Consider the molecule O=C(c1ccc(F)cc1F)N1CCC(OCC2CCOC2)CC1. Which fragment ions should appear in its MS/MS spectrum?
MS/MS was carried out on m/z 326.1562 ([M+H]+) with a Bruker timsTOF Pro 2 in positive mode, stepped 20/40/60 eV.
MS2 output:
mass/charge    I
113.020        134
141.016        999
170.042        24
224.089        483
326.157        181
Ion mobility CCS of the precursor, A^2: 166.3
